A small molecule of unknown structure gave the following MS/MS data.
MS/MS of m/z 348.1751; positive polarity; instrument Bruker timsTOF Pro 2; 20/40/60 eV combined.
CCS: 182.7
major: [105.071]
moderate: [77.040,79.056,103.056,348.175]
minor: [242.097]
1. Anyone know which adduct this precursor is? [M+H]+
2. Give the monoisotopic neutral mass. 347.1667
3. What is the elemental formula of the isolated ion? C18H26N3O2S+
4. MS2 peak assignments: 105.071 C8H9+, 103.056 C8H7+, 79.056 C6H7+, 77.040 C6H5+
5. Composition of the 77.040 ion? C6H5+
6. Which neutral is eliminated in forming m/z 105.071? C10H17N3O2S
7. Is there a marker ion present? 77.040 = phenyl
8. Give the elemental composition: C18H25N3O2S
9. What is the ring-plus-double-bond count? 8
10. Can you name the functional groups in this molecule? sulfonamide, benzene ring, piperidine, pyrazole
11. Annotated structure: Cc1ccccc1Cn1nc(C)c(S(=O)(=O)N2CCCCC2)c1C
